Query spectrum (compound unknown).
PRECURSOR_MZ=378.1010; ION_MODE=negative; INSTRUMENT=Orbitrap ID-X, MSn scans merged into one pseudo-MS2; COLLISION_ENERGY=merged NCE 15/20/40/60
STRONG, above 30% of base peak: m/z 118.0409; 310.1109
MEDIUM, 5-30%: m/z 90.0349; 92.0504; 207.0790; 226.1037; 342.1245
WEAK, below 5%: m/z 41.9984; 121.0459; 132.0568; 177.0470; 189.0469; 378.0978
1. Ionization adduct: [M+Cl]-
2. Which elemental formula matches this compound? C21H17N3O2
3. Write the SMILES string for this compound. c1cc(NCc2ccc3c(c2)OCO3)cc(-c2nc3ccccc3[nH]2)c1
